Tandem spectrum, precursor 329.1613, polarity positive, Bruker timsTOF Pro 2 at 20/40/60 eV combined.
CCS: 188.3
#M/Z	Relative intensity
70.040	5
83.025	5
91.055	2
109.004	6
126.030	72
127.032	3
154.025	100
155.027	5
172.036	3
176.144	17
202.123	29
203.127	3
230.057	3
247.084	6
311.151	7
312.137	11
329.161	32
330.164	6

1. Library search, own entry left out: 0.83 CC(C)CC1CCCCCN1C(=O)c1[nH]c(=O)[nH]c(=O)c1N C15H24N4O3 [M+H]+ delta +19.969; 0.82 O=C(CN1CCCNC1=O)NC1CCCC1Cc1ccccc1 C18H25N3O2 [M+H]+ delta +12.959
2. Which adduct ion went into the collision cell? [M+H]+
3. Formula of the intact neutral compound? C17H20N4O3
4. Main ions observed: 312.137 C17H18N3O3+, 311.151 C17H19N4O2+, 247.084 C11H11N4O3+, 202.123 C13H16NO+, 176.144 C12H18N+, 154.025 C5H4N3O3+, 126.030 C4H4N3O2+, 109.004 C4HN2O2+
5. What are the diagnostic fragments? 91.055 = benzyl/tropylium
6. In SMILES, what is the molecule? Nc1c(C(=O)Nc2cccc(C3CCCCC3)c2)[nH]c(=O)[nH]c1=O
